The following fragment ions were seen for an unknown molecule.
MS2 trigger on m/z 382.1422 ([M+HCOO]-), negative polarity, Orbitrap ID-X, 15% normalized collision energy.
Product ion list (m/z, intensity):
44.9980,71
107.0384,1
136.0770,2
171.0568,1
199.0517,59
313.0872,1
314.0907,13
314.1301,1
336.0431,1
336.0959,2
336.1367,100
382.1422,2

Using [M+HCOO]-, the arithmetic 382.1422 - 44.9982 gives 337.1440 Da for M.
With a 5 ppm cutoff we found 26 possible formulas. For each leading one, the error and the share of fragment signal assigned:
C9H20FN9O2S -1.4 ppm, 98%
C12H19N9OS +2.0 ppm, 98%
C11H21ClFN7O2 +3.2 ppm, 98%
C19H19N3O3 +4.0 ppm, 98%
C17H21F2N3S +4.7 ppm, 99%
Coverage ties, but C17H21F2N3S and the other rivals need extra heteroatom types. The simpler C19H19N3O3 is right (+4.0 ppm; RDBE 12).
Product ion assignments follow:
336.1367 C19H18N3O3-, loss of formic acid from the adduct (CH2O2)
199.0517 C11H7N2O2-, loss of C9H13NO3
Possible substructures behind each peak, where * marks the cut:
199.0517 *C(=O)NCc1ccnc(-c2ccco2)c1
The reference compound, CCOc1ccc(NC(=O)NCc2ccnc(-c3ccco3)c2)cc1, has the formula C19H19N3O3.
Isomers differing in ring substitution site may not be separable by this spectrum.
